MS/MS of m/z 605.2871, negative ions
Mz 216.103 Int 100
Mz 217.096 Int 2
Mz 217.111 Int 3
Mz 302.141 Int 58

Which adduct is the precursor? [2M-H]-
From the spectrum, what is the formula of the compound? C17H21NO4
Proposed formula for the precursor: C34H41N2O8-
Q: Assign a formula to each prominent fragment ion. 302.141 C17H20NO4-; 216.103 C13H14NO2-
Resolved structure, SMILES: CC(CN(C(=O)c1ccc2c(c1)CCOC2)C1CC1)C(=O)O
Instrument: Bruker timsTOF Pro 2
CE: 40 eV
Collision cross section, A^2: 235.3
